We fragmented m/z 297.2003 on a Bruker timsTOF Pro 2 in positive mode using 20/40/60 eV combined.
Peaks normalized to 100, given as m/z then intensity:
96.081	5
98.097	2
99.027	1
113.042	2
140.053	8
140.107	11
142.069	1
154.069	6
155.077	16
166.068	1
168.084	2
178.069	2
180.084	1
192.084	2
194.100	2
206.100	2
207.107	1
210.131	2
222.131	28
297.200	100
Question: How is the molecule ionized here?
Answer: [M+H]+
Question: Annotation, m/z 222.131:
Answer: C13H20NS+
Question: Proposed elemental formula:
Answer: C16H28N2OS
Question: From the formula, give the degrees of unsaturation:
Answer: 4
Question: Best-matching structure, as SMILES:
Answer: CC(C)(C)c1csc(CC2CCN(CCCO)CC2)n1
